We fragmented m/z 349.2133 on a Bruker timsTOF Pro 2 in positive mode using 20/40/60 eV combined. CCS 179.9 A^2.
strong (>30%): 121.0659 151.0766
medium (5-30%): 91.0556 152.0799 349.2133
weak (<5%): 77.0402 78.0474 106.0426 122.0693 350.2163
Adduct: [M+H]+
Diagnostic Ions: 121.0659 = methoxybenzyl; 91.0556 = benzyl/tropylium; 77.0402 = phenyl
Formula: C19H28N2O4
Rdbe: 7
Groups: amide, methoxy, tertiary amine, benzene ring, pyrrolidine
Smiles: COc1ccc(CN2CC(OC)CC2C(=O)N2CCCC2)c(OC)c1
